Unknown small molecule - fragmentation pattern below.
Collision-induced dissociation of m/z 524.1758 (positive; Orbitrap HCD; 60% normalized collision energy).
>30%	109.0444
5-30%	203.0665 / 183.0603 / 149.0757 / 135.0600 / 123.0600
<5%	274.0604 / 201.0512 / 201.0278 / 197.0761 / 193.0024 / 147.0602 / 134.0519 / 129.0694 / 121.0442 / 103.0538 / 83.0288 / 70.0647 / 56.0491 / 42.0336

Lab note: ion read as [M+H]+, so M = 524.1758 - 1.0073 = 523.1685 Da.
Mass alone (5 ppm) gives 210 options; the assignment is C28H27ClF5NO, error -3.1 ppm, RDBE 13.
Identify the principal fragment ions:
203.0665 C13H9F2+, loss of C15H19ClF3NO
183.0603 C13H8F+, loss of C15H20ClF4NO
149.0757 C10H10F+, loss of C18H18ClF4NO
147.0602 C10H8F+, loss of C18H20ClF4NO
135.0600 C9H8F+, loss of C19H20ClF4NO
123.0600 C8H8F+, loss of C20H20ClF4NO
109.0444 C7H6F+, loss of C21H22ClF4NO; fluorobenzyl
Proposed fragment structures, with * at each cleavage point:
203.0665 *C(c1ccc(F)cc1)c1ccc(F)cc1
The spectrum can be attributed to Penfluridol, C28H27ClF5NO, OC1(c2ccc(Cl)c(C(F)(F)F)c2)CCN(CCCC(c2ccc(F)cc2)c2ccc(F)cc2)CC1.
